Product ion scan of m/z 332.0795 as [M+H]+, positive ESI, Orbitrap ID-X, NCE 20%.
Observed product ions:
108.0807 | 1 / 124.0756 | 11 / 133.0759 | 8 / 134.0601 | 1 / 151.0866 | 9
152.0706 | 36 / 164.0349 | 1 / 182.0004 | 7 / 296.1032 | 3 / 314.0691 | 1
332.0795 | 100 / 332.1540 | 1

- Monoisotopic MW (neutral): 331.0724
- List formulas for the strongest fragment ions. 296.1032 C16H14N3O3+; 182.0004 C8H5ClNO2+; 151.0866 C8H11N2O+; 133.0759 C8H9N2+
- m/z 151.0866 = C8H11N2O+
- Determine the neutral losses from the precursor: ClH (hydrogen chloride) to 296.1032
- What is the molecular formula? C16H14ClN3O3
- Structural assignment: CCc1ccc(C(=O)NN=Cc2cc3c(cc2Cl)OCO3)nc1
